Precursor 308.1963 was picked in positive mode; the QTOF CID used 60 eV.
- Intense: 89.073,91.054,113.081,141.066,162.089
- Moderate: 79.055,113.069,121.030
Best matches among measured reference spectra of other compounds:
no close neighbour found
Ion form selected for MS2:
[M+H]+
Formulas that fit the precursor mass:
C16H25N3O3 (-1.8 ppm), C9H22FN9O2 (+3.2 ppm), C15H30ClNO3 (-7.8 ppm); 15 CHNOPSFCl formulas within 10 ppm
What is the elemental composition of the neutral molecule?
C16H25N3O3
Calculated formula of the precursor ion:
C16H26N3O3+
Assign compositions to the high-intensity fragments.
113.069 C5H9N2O+; 91.054 C7H7+
Resolved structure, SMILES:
CN(CC(N)=O)C(=O)NCCOc1ccccc1C(C)(C)C
